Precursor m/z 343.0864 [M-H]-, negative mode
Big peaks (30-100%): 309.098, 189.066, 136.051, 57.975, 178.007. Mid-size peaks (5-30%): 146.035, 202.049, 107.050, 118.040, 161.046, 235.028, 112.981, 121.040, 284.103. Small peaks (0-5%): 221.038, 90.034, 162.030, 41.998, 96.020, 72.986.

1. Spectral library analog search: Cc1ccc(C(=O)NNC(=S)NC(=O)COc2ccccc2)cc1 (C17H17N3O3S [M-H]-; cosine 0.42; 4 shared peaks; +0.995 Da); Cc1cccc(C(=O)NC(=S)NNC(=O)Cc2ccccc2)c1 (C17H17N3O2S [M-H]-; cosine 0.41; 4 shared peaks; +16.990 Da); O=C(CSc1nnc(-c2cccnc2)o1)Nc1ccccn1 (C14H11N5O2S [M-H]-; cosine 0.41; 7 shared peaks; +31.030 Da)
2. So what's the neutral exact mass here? 344.0943
3. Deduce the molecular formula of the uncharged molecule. C16H16N4O3S
4. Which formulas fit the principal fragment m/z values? 178.007 C7H4N3OS-; 136.051 C6H6N3O-; 118.040 C6H4N3-; 107.050 C7H7O-; 57.975 CNS-
5. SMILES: C(=O)(NNC(=S)NC(=O)COc1cccc(C)c1)c1ccncc1
6. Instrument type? Orbitrap ID-X
7. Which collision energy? 30% (normalized)
